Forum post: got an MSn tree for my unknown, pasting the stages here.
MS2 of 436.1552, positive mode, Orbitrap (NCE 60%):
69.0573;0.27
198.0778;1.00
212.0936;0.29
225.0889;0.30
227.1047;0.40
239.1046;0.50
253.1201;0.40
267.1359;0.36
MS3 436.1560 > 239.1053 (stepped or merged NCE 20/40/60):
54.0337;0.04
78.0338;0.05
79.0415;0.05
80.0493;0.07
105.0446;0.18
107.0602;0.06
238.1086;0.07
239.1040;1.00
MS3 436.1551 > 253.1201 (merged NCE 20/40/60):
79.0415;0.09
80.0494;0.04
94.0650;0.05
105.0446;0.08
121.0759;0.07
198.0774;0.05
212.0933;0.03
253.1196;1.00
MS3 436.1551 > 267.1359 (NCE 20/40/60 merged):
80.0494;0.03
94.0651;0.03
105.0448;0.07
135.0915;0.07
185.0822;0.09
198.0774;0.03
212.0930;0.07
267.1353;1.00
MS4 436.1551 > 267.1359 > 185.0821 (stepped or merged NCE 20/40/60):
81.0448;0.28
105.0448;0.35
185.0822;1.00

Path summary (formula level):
C21H22N7O2S+ -(C8H9NO2S)-> C13H13N6+
C21H22N7O2S+ -(C7H7NO2S)-> C14H15N6+ -(C4H6N2)-> C10H9N4+
Adduct	[M+H]+
Formula	C21H21N7O2S
Smiles	O=S(=O)(c1ccccc1)N1CCCN(c2ccc3nnc(-c4cccnc4)n3n2)CC1
